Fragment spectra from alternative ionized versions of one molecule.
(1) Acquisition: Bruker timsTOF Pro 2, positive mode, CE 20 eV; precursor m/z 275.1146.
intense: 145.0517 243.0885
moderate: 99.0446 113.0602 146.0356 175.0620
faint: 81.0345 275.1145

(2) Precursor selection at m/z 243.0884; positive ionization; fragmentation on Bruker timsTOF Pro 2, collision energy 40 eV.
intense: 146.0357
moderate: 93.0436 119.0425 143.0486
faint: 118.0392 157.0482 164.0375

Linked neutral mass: 274.1073 from 275.1146 as [M+H]+, 274.1073 from 243.0884 as [M+H-CH3OH]+
1. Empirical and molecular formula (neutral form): C13H14N4O3
2. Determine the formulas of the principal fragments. from the [M+H]+ precursor, 243.0885 C12H11N4O2+, 146.0356 C7H4N3O+, 145.0517 C7H5N4+, 113.0602 C6H9O2+, 99.0446 C5H7O2+
3. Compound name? methyl 1-[({pyrazolo[1,5-a]pyrimidin-2-yl}formamido)methyl]cyclopropane-1-carboxylate
4. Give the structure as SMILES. COC(=O)C1(CNC(=O)c2cc3ncccn3n2)CC1
